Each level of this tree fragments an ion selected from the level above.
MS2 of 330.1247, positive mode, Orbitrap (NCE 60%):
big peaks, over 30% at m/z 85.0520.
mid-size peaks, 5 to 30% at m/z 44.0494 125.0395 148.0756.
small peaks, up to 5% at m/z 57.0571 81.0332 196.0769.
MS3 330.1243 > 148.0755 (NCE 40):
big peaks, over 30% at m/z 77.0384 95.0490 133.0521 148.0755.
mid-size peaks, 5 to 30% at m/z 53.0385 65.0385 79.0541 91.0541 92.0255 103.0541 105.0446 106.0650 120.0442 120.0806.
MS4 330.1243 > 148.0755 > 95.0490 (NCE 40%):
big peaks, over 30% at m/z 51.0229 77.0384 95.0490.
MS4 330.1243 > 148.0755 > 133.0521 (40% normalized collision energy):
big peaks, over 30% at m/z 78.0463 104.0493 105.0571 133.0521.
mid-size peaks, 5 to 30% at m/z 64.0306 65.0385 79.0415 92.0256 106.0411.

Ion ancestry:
C17H17FN3O3+ -(C8H7FN2O2)-> C9H10NO+ -(C3H3N)-> C6H7O+
C17H17FN3O3+ -(C8H7FN2O2)-> C9H10NO+ -(CH3)-> C8H7NO+
adduct: [M+H]+
formula: C17H16FN3O3
smiles: c1cocc1-c1cnn(CCNC(=O)COc2ccccc2F)c1
